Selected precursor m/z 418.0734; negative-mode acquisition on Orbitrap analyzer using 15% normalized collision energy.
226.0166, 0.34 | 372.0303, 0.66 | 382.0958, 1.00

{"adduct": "[M+Cl]-", "formula": "C20H18ClN3O3", "precursor_ion": "C20H18Cl2N3O3-", "fragments": "382.0958 C20H17ClN3O3-", "smiles": "CCOc1ccc(-c2cccc(NC(=O)COc3ccc(Cl)cc3)c2)nn1"}
